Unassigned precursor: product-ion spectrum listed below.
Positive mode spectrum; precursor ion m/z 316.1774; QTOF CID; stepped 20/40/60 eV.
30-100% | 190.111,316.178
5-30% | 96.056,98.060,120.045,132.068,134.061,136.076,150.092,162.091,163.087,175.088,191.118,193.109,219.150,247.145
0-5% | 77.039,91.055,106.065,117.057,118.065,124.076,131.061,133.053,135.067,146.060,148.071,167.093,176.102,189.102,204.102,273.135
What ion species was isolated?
[M+H]+
Neutral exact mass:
315.1695
Formula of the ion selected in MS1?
C16H22N5O2+
Determine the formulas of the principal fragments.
247.145 C14H19N2O2+; 193.109 C9H13N4O+; 191.118 C11H15N2O+; 190.111 C9H12N5+; 150.092 C9H12NO+; 136.076 C8H10NO+; 134.061 C8H8NO+; 120.045 C7H6NO+
Composition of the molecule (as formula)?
C16H21N5O2
IHD?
9
Does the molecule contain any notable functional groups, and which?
amide; methoxy; aniline nitrogen; benzene ring; piperazine
Identify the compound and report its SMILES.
COc1ccccc1N1CCN(C(=O)C(C)n2cncn2)CC1
